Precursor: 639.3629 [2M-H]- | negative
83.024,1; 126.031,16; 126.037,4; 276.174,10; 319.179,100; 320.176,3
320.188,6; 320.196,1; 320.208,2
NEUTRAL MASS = 320.1848
FORMULA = C16H24N4O3
NAME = 5-amino-N-(dicyclopentylmethyl)-2,6-dioxo-1,2,3,6-tetrahydropyrimidine-4-carboxamide
SMILES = Nc1c(C(=O)NC(C2CCCC2)C2CCCC2)[nH]c(=O)[nH]c1=O
INSTRUMENT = Bruker timsTOF Pro 2
COLLISION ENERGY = 20/40/60 eV combined
CCS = 247.8
